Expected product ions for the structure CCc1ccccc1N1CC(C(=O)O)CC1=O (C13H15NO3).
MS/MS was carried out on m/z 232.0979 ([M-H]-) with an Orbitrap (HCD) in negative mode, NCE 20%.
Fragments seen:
<pre>
232.097,0.70 "C13H14NO3-"
202.087,0.13 "C12H12NO2-"
188.107,1.00 "C12H14NO-"
120.081,0.03 "C8H10N-"
99.008,0.98 "C4H3O3-"
67.018,0.03 "C4H3O-"
</pre>
